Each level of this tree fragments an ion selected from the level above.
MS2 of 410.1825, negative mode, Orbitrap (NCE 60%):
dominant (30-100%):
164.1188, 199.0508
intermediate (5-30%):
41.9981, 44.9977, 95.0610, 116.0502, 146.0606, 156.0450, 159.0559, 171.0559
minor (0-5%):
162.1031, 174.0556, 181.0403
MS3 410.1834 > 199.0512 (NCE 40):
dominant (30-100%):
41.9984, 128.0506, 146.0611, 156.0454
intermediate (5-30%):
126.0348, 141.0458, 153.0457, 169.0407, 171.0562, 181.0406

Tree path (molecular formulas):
C21H24N5O4- -(C10H17N3O2)-> C11H7N2O2-
adduct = [M+HCOO]-
formula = C20H23N5O2
smiles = Cc1cc(C2CCCN(C(=O)Cn3cc(C(N)=O)c4ccccc43)C2)n[nH]1
